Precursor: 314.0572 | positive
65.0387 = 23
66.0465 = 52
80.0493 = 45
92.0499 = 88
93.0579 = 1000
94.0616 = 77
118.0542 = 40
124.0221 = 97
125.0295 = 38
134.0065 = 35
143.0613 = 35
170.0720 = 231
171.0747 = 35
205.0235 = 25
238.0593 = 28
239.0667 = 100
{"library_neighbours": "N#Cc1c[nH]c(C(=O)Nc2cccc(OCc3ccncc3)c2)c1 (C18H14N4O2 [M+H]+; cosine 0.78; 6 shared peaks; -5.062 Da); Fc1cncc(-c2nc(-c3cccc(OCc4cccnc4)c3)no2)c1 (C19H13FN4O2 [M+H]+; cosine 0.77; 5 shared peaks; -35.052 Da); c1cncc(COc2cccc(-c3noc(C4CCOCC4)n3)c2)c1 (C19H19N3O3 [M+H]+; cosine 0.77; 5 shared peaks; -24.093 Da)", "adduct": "[M+H]+", "neutral_mass": "313.0497", "formula": "C13H10F3N3OS", "precursor_ion": "C13H11F3N3OS+", "fragments": "125.0295 C6H7NS+; 124.0221 C6H6NS+; 92.0499 C6H6N+", "smiles": "CC(=O)Nc1ccc(Sc2nccc(C(F)(F)F)n2)cc1", "name": "N-(4-{[4-(trifluoromethyl)pyrimidin-2-yl]sulfanyl}phenyl)acetamide", "instrument": "Bruker timsTOF Pro 2", "collision_energy": "60 eV", "ccs": "169.1"}
